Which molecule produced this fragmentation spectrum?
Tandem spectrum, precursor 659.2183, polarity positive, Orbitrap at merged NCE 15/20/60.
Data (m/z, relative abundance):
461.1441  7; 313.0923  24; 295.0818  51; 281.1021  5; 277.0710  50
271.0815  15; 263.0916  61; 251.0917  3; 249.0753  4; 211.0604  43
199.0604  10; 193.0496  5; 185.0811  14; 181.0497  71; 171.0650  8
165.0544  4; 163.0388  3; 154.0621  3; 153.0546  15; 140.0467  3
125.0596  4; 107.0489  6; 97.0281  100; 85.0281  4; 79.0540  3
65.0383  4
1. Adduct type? [M+H]+
2. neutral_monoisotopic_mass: 658.2109
3. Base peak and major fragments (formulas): 313.0923 C14H17O8+, 295.0818 C14H15O7+, 277.0710 C14H13O6+, 263.0916 C14H15O5+, 211.0604 C10H11O5+, 181.0497 C9H9O4+, 153.0546 C8H9O3+, 97.0281 C5H5O2+
4. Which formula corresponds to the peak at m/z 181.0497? C9H9O4+
5. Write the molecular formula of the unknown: C29H38O17
6. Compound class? Phenylpropanoids and polyketides > Tannins > Hydrolyzable tannins
7. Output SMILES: COc1cc(C(=O)OCC2(O)COC(OCC3OC(Oc4c(OC)cc(CO)cc4OC)C(O)C(O)C3O)C2O)cc(OC)c1O
